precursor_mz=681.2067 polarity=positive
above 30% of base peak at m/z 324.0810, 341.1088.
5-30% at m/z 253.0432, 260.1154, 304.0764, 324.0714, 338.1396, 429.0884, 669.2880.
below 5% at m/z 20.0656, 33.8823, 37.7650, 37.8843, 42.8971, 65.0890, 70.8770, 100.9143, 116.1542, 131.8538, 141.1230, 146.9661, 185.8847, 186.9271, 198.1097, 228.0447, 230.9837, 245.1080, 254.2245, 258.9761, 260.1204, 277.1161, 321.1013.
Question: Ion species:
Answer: [2M+H]+
Question: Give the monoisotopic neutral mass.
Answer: 340.1005
Question: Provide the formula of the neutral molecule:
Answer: C14H17FN4O3S
Question: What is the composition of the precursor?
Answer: C28H35F2N8O6S2+
Question: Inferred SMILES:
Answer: CC1(F)CCN(C(=O)c2nc(S(N)(=O)=O)c3ccccn23)CC1
Question: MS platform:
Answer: Bruker timsTOF Pro 2
Question: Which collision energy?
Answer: stepped 20/40/60 eV
Question: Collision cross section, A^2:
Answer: 231.6
